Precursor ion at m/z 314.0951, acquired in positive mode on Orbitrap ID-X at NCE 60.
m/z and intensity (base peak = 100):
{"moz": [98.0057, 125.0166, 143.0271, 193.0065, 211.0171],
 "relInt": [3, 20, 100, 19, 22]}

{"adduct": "[M+H]+", "precursor_ion": "C16H16N3O2S+", "fragments": "193.0065 C8H5N2O2S+, 125.0166 C5H5N2S+", "formula": "C16H15N3O2S", "rdbe": "11", "groups": "amide, benzene ring, thiazole, pyrimidine", "smiles": "O=C(c1cnc2scc(C)n2c1=O)N(CC)c1ccccc1"}
